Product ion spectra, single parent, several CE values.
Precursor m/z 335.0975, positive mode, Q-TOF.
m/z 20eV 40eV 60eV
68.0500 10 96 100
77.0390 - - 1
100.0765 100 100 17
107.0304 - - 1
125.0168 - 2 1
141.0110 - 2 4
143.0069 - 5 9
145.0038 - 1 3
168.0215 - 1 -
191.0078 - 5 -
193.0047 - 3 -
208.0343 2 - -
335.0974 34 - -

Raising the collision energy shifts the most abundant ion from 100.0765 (C5H10NO+) to 68.0500 (C4H6N+).
Q: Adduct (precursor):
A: [M+H]+
Q: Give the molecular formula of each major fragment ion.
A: 100.0765 C5H10NO+; 68.0500 C4H6N+
Q: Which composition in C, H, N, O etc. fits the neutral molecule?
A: C14H17ClF2N2O3
Q: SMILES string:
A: COC1CNC(C(=O)NCc2cc(Cl)ccc2OC(F)F)C1
Q: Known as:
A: (2R,4R)-N-{[5-chloro-2-(difluoromethoxy)phenyl]methyl}-4-methoxypyrrolidine-2-carboxamide
